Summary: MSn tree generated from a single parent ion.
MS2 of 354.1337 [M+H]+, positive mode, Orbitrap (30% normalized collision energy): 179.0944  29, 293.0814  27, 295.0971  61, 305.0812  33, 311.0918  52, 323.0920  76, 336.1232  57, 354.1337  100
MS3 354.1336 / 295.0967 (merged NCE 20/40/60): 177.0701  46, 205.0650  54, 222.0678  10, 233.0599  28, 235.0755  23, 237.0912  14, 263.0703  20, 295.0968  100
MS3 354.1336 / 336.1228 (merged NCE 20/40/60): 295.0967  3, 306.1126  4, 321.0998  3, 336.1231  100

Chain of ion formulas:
C20H20NO5+, minus C2H5NO gives C18H15O4+
C20H20NO5+, minus H2O gives C20H18NO4+
Write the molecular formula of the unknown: C20H19NO5. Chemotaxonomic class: Benzenoids > Indanes > Indanones. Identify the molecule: Parfumine. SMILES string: COc1cc2c(cc1O)C1(Cc3ccc4c(c3C1=O)OCO4)N(C)CC2.
